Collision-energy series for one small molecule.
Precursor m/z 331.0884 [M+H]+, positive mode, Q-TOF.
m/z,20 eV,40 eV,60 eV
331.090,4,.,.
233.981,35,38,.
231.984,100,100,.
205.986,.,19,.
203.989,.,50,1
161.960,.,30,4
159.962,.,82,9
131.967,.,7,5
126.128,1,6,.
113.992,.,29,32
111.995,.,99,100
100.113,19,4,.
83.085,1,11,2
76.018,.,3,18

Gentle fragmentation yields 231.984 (C8H7ClNO3S+) as the main ion, while stronger fragmentation makes 111.995 (C5H3ClN+) the main ion.
Q: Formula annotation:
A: C14H19ClN2O3S
Q: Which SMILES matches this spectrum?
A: CC(C(=O)NC1CCCCC1)S(=O)(=O)c1ncccc1Cl
